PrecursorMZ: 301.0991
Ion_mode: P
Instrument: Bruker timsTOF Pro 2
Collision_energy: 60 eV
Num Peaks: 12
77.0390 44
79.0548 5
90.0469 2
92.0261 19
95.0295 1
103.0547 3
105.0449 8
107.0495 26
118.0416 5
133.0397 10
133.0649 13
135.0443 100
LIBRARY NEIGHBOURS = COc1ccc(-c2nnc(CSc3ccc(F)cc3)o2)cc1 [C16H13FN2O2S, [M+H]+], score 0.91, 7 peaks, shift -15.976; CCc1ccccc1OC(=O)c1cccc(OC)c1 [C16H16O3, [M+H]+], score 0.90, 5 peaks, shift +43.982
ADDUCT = [M+H]+
NEUTRAL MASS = 300.0910
CANDIDATE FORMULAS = C9H13FN8OS (+0.4 ppm), C16H13FN2O3 (+2.7 ppm), C12H12N8S (+4.2 ppm), C11H14ClFN6O (+5.5 ppm), C16H16ClF3 (+8.5 ppm); 50 CHNOPSFCl formulas within 10 ppm
FORMULA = C16H13FN2O3
FRAGMENTS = 107.0495 C7H7O+, 92.0261 C6H4O+, 77.0390 C6H5+
SMILES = COc1ccc(-c2nnc(COc3ccccc3F)o2)cc1
